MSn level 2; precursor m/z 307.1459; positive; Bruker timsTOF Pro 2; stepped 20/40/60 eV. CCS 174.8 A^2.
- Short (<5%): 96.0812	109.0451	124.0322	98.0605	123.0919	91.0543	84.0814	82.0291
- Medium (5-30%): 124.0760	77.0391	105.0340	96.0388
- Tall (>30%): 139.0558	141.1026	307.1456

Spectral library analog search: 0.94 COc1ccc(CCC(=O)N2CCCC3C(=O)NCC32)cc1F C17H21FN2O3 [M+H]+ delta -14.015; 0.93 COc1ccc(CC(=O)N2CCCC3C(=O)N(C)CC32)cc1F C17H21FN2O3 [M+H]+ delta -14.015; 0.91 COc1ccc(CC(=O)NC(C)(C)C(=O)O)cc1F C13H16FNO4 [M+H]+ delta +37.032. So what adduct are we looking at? [M+H]+. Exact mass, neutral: 306.1380. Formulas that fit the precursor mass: C16H19FN2O3 (+2.1 ppm), C12H23F4O2P (+4.7 ppm), C14H16F2N6 (-6.0 ppm), C13H23FN2O3S (-8.9 ppm); 32 CHNOPSFCl formulas within 10 ppm. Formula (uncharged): C16H19FN2O3. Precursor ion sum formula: C16H20FN2O3+. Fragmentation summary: 141.1026 C7H13N2O+; 139.0558 C8H8FO+; 124.0760 C7H10NO+. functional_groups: amide, lactam, methoxy, benzene ring, piperidine, aryl fluoride. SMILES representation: COc1ccc(CC(=O)N2CCCC3C(=O)NCC32)cc1F.
